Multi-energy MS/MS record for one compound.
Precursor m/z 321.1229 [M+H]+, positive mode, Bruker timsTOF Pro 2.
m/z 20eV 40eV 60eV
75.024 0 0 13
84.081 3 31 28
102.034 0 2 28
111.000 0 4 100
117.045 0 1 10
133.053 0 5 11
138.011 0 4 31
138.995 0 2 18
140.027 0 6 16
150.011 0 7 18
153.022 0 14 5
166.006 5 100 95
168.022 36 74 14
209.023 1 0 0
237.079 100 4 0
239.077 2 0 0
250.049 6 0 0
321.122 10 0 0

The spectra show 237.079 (C12H14ClN2O+) as the strongest signal at low energy, with 111.000 (C6H4Cl+) taking its place at high energy.
Question: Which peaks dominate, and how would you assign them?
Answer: 237.079 C12H14ClN2O+, 168.022 C8H7ClNO+, 166.006 C8H5ClNO+, 153.022 C7H6ClN2+, 150.011 C8H5ClN+, 140.027 C7H7ClN+, 138.995 C7H4ClO+, 138.011 C7H5ClN+
Question: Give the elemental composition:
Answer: C14H17ClN6O
Question: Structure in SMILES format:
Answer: N1(C(=O)c2cc(Cl)ccc2NCc2nnnn2C)CCCC1
